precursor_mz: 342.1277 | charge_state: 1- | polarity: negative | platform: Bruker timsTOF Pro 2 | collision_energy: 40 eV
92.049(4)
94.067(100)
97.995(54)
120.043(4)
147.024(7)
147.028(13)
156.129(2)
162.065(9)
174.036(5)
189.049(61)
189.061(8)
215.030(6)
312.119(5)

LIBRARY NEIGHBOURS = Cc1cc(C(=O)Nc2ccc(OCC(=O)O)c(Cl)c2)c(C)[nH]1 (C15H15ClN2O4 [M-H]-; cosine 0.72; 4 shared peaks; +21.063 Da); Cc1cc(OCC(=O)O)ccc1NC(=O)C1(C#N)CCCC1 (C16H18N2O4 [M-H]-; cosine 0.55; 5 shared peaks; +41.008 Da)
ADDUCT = [M-H]-
CANDIDATE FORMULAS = C16H23FNO4P (+0.3 ppm), C18H21N3O2S (-1.4 ppm), C13H24F3N3S2 (-4.1 ppm), C12H23F2N3O4S (-8.0 ppm), C14H21N3O7 (-8.7 ppm); 58 CHNOPSFCl formulas within 10 ppm
FORMULA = C18H21N3O2S
SMILES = COCC1=CCN(C(=O)Nc2nc(Cc3ccccc3)cs2)CC1
